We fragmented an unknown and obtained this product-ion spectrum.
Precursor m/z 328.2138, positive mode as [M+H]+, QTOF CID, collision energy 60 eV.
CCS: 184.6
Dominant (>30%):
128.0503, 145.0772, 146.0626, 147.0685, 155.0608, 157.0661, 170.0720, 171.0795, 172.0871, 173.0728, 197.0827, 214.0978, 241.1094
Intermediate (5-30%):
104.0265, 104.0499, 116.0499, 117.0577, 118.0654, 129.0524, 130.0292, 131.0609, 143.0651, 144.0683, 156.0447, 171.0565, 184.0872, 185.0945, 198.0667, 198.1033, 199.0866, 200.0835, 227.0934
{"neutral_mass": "327.2059", "precursor_ion": "C18H26N5O+", "fragments": "173.0728 C10H9N2O+; 157.0661 C11H9O+; 155.0608 C10H7N2+", "formula": "C18H25N5O", "rdbe": "9", "groups": "amide, tertiary amine, aniline nitrogen, benzene ring, pyrazole", "smiles": "CN(C)CCN(C(=O)c1cccc(Nc2cnn(C)c2)c1)C1CC1", "name": "N-cyclopropyl-N-[2-(dimethylamino)ethyl]-3-[(1-methyl-1H-pyrazol-4-yl)amino]benzamide"}
